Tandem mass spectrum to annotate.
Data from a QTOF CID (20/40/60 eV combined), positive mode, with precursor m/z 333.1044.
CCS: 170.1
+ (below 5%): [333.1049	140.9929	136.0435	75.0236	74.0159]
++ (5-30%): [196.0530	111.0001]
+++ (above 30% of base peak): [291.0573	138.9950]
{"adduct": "[M+H]+", "precursor_ion": "C14H22ClN2O3S+", "formula": "C14H21ClN2O3S", "smiles": "c1ccc(C(=O)NCCCN(C(C)C)S(C)(=O)=O)c(Cl)c1"}
